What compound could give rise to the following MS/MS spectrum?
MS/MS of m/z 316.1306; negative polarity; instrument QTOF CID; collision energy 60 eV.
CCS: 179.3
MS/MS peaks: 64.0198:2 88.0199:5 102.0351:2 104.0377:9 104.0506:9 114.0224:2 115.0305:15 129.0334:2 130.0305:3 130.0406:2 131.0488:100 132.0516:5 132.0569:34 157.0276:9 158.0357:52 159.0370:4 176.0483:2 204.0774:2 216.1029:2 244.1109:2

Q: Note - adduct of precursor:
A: [M-H]-
Q: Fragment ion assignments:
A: 158.0357 C8H4N3O-; 132.0569 C7H6N3-; 115.0305 C7H3N2-
Q: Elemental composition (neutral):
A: C16H19N3O4
Q: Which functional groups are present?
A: ester; amide; pyridine; pyrazole
Q: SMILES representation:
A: CCOC(=O)c1cnn2ccc(NC(=O)C3CCCCO3)cc12
